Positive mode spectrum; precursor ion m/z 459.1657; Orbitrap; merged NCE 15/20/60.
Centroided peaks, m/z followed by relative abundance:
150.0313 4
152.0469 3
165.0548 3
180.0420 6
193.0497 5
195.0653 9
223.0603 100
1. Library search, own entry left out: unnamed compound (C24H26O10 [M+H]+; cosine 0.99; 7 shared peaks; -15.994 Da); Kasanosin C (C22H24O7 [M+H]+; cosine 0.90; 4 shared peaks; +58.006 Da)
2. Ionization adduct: [M+H]+
3. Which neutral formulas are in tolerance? C17H32ClN2O8P (-0.1 ppm), C24H26O9 (+1.6 ppm), C18H22N10O3S (-2.8 ppm); 143 CHNOPSFCl formulas within 5 ppm
4. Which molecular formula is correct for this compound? C24H26O9
5. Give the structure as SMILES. O(C)c1cc(OC)cc(C(=O)OC)c1C(=O)c1c(OC)cc2c(c1O)C1CCCC(C)(O2)O1
